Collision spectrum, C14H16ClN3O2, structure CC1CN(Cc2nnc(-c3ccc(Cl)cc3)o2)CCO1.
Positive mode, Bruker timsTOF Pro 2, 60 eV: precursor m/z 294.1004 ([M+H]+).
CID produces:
HIGH (30-100%) | 84.0812; 114.0918
MID (5-30%) | 70.0657; 72.0815; 86.0965; 96.0813; 99.0684
LOW (0-5%) | 81.0576; 86.0605
Collision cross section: 172.5
